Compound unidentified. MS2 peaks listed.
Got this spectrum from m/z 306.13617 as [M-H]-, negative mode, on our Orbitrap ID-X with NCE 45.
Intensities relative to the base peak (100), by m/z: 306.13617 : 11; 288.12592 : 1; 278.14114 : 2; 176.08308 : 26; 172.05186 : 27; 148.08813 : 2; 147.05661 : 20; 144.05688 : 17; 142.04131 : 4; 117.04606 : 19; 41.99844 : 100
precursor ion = C17H16N5O-
fragments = 176.08308 C9H10N3O-, 172.05186 C9H6N3O-, 41.99844 CNO-
formula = C17H17N5O
groups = amide; benzene ring; imidazole; pyrimidine
smiles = Cc1cc(C(=O)NCc2nc3ccccc3[nH]2)nc(C2CC2)n1
